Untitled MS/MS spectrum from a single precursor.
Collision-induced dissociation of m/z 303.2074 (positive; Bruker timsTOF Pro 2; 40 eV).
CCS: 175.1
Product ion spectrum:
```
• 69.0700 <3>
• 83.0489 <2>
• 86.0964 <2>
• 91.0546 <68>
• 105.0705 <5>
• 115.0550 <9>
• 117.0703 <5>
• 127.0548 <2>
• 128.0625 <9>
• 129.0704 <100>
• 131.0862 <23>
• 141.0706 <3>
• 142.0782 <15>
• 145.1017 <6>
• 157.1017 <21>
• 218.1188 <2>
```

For [M+H]+ the neutral molecule weighs 303.2074 - 1.0073 = 302.2001.
Against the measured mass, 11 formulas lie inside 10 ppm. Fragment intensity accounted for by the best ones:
C18H26N2O2 +2.3 ppm, 99%
C8H24F2N8O2 +3.6 ppm, 47%
C11H23FN8O +7.4 ppm, 45%
Given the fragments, C18H26N2O2 is the most plausible formula (+2.3 ppm; RDBE 7).
Proposed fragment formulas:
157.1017 C12H13+, loss of C6H14N2O2
145.1017 C11H13+, loss of C7H14N2O2
142.0782 C11H10+, loss of C7H17N2O2
131.0862 C10H11+, loss of C8H16N2O2
129.0704 C10H9+, loss of C8H18N2O2
128.0625 C10H8+, loss of C8H19N2O2
115.0550 C9H7+, loss of C9H20N2O2
105.0705 C8H9+, loss of C10H18N2O2
91.0546 C7H7+, loss of C11H20N2O2
Our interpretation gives 3-(cyclobutylmethyl)-1-[(4-phenyloxan-4-yl)methyl]urea (C18H26N2O2): O=C(NCC1CCC1)NCC1(c2ccccc2)CCOCC1
